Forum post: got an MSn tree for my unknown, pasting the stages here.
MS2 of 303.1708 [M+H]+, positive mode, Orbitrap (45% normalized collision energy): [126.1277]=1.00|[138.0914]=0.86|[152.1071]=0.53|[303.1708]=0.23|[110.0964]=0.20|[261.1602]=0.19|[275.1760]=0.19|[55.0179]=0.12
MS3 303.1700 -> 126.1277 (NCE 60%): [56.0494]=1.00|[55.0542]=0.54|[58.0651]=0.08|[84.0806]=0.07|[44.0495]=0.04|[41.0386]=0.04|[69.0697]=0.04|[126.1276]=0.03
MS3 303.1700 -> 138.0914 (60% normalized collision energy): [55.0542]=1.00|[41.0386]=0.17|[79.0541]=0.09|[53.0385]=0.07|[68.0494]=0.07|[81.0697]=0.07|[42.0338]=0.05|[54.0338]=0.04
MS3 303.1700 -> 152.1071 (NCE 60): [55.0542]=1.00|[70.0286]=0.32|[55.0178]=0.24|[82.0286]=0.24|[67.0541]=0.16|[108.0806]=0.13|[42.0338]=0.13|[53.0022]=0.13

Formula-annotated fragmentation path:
C17H23N2O3+ -(C9H7NO3)-> C8H16N+
C17H23N2O3+ -(C9H11NO2)-> C8H12NO+
C17H23N2O3+ -(C8H9NO2)-> C9H14NO+
formula	C17H22N2O3
name	1-(4-Methoxyphenyl)-3-(4-methyl-1-piperidinyl)-2,5-pyrrolidinedione
smiles	c1cc(N2C(=O)CC(N3CCC(C)CC3)C2=O)ccc1OC
